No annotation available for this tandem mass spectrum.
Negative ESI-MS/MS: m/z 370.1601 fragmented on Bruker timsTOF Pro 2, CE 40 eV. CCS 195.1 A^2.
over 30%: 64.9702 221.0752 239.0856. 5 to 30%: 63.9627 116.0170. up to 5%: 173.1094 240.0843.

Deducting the [M-H]- adduct from the precursor gives 370.1601 + 1.0073 = 371.1674 Da.
Even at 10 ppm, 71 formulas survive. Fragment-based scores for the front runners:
C17H26FN3O3S -1.4 ppm, 99%
C20H25N3O2S +1.7 ppm, 100%
C10H23F2N9O2S +2.8 ppm, 100%
Coverage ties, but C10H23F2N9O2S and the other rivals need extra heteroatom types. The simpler C20H25N3O2S is right (+1.7 ppm; RDBE 10).
Explained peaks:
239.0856 C11H15N2O2S-, loss of C9H9N
221.0752 C11H13N2OS-, loss of C9H11NO
116.0170 C4H6NOS-, loss of C16H18N2O
64.9702 HO2S-, loss of C20H23N3
63.9627 O2S-, loss of C20H24N3
What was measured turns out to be O=S(=O)(NCC1CCN(c2ccccc2)C1)N1CCc2ccccc2C1, i.e. C20H25N3O2S.
